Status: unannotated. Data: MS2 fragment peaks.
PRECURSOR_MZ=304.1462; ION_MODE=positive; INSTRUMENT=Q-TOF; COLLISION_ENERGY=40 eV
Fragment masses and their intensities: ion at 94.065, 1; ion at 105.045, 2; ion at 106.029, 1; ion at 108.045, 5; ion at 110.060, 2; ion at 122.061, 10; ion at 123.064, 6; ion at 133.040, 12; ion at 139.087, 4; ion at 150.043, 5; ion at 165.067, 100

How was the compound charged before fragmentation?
[M+H]+
Give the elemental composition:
C16H18FN3O2
What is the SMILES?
COc1ccc(CNC(=O)NCCc2cccc(F)c2)cn1
What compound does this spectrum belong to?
1-[2-(3-fluorophenyl)ethyl]-3-[(6-methoxypyridin-3-yl)methyl]urea
